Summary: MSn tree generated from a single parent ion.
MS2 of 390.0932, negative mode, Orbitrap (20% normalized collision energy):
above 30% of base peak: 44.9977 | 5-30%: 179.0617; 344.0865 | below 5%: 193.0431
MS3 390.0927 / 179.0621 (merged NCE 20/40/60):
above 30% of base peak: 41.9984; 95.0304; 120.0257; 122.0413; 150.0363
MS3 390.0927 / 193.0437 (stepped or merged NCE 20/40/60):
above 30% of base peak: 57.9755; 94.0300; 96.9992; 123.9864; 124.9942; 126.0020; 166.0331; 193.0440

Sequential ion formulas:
C18H17FN3O4S-, minus C9H9NO3S gives C9H8FN2O-
C18H17FN3O4S-, minus C9H8FNO3 gives C9H9N2OS-
Question: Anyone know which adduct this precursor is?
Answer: [M+HCOO]-
Question: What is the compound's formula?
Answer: C17H16FN3O2S
Question: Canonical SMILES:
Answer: Fc1ccc(CNC(=O)NCc2sc(-c3ccco3)nc2C)cc1
